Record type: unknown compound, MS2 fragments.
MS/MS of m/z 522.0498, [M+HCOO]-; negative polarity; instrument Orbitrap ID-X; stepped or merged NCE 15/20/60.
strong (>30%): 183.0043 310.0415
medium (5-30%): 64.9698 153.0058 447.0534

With [M+HCOO]- as the ion type, we get M = 522.0498 - 44.9982 = 477.0516.
Of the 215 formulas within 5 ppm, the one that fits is C19H16ClN5O6S (+1.3 ppm, RDBE 14).
Major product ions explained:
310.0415 C13H13ClN3O2S-, loss of C7H4N2O6
64.9698 HO2S-, loss of C20H16ClN5O6
Pieces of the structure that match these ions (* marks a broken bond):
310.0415 *S(=O)(=O)N1CCN(c2ccnc3cc(Cl)ccc23)CC1
Confirmed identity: VR23, C19H16ClN5O6S, O=[N+]([O-])c1ccc(S(=O)(=O)N2CCN(c3ccnc4cc(Cl)ccc34)CC2)c([N+](=O)[O-])c1
